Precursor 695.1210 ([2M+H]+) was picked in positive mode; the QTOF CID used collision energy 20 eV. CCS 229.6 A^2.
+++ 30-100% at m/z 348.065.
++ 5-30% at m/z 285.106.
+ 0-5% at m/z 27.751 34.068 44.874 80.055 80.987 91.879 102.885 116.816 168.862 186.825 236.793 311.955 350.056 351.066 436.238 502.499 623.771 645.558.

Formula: C13H15F2N3O2S2
Smiles: CC(C)Cc1nnc(NS(=O)(=O)Cc2ccc(F)cc2F)s1
